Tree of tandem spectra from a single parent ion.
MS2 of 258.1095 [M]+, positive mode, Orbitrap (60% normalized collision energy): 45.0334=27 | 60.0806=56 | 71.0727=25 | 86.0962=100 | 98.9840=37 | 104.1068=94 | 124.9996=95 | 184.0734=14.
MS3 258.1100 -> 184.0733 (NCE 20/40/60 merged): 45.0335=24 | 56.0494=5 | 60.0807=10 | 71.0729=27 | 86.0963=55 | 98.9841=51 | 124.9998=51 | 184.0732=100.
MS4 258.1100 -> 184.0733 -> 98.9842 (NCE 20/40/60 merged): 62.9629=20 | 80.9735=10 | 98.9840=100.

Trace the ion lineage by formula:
C8H21NO6P+ -(C3H6O2)-> C5H15NO4P+ -(C5H11N)-> H4O4P+
Q: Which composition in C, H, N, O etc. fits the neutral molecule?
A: C8H21NO6P+
Q: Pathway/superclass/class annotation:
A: Fatty acids > Glycerophospholipids
Q: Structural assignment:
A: C[N+](C)(C)CCOP(=O)(O)OCC(O)CO
Q: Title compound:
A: Choline Alfoscerate
Q: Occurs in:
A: Homo sapiens, Caenorhabditis elegans
